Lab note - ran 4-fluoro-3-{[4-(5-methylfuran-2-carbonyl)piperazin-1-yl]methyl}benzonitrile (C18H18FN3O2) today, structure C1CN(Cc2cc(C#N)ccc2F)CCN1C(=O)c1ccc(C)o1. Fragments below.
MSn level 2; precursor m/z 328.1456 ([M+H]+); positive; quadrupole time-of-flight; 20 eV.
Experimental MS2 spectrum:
'328.146': 100 (C18H19FN3O2+); '285.104': 29 (C16H14FN2O2+); '246.105': 8 (C13H13FN3O+); '218.109': 6 (C12H13FN3+); '178.086': 6 (C10H12NO2+); '152.071': 17 (C8H10NO2+); '109.029': 94 (C6H5O2+)
CCS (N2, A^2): 184.6
